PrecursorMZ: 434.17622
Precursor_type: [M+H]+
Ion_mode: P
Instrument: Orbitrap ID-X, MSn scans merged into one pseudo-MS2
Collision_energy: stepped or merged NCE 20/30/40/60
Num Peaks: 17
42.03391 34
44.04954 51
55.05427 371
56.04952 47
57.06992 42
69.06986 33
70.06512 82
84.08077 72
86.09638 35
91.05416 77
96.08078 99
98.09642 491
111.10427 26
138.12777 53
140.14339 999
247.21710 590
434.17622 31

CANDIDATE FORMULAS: C26H24FNO4 (0.0 ppm), C23H29Cl2N3O (+0.4 ppm), C22H23N7OS (+1.1 ppm), C16H30F3N3O3S2 (+2.0 ppm); 78 CHNOPSFCl formulas within 5 ppm
FORMULA: C23H29Cl2N3O
DIAGNOSTIC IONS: 91.05416 = benzyl/tropylium; 84.08077 = tetrahydropyridinium (piperidine type); 57.06992 = butyl cation
GROUPS: tertiary amine, urea, benzene ring, piperidine, aryl chloride
SMILES: CCCCN1CCC(N(Cc2ccccc2)C(=O)Nc2ccc(Cl)c(Cl)c2)CC1
NAME: NAcM-OPT
